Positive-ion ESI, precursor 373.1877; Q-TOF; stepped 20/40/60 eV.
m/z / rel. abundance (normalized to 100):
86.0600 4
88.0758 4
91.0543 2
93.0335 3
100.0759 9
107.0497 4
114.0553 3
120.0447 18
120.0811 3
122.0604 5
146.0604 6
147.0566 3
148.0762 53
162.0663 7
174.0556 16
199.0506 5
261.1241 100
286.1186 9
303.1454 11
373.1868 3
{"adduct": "[M+H]+", "formula": "C19H24N4O4", "smiles": "CCCc1nc(CN2CC(C(=O)N3CCOCC3)Oc3ccccc32)no1"}
